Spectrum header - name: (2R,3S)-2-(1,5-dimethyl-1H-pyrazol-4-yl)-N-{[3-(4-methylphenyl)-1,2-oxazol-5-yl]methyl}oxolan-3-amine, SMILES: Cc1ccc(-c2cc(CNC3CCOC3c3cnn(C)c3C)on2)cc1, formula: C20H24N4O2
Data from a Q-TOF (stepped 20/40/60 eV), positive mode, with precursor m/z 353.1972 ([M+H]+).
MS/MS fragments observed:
91.0548 ... 89 = C7H7+ / 94.0658 ... 58 = C6H8N+ / 97.0768 ... 143 = C5H9N2+ / 109.0766 ... 623 = C6H9N2+ / 118.0660 ... 147 = C8H8N+ /
123.0925 ... 70 = C7H11N2+ / 144.0809 ... 151 = C10H10N+ / 147.0925 ... 75 = C9H11N2+ / 148.0878 ... 55 = C8H10N3+ / 150.1031 ... 71 = C8H12N3+ /
164.1189 ... 84 = C9H14N3+ / 165.1033 ... 66 = C9H13N2O+ / 172.0766 ... 132 = C11H10NO+ / 176.1188 ... 71 = C10H14N3+ / 181.1215 ... 85 /
257.1293 ... 207 = C15H17N2O2+ / 323.1872 ... 112 = C19H23N4O+ / 335.1873 ... 188 = C20H23N4O+ / 353.1979 ... 999 = C20H25N4O2+
